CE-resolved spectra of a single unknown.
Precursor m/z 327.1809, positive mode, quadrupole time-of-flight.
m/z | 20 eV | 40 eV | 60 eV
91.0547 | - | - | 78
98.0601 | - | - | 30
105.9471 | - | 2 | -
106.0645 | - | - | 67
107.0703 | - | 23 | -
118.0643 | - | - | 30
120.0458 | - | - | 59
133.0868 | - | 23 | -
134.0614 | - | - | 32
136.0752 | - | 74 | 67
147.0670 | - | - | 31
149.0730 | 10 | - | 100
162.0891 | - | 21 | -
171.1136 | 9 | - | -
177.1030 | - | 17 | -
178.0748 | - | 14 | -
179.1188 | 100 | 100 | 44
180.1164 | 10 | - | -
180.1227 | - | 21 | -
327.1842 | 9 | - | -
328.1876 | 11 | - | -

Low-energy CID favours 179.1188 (C10H15N2O+), whereas high-energy CID favours 149.0730 (C8H9N2O+).
{"adduct": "[M+H]+", "formula": "C18H22N4O2", "smiles": "CC(NC(=O)N1CCN(c2cccc(O)c2)CC1)c1cccnc1"}
